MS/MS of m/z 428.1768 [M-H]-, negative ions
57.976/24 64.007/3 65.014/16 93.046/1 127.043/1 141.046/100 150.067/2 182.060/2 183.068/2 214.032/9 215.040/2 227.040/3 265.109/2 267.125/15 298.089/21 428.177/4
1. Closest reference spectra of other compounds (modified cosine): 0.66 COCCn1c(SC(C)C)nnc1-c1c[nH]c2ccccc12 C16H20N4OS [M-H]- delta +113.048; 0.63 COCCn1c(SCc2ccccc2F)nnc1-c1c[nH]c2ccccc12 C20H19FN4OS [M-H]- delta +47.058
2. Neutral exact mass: 429.1835
3. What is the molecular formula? C21H27N5O3S
4. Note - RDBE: 11
5. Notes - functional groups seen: amide, methoxy, thioether, benzene ring, indole
6. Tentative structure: COCCCNC(=O)CSc1nnc(-c2c[nH]c3ccccc23)n1CC1CCCO1
7. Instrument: Orbitrap ID-X, MSn scans merged into one pseudo-MS2
8. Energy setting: stepped or merged NCE 20/30/40/60
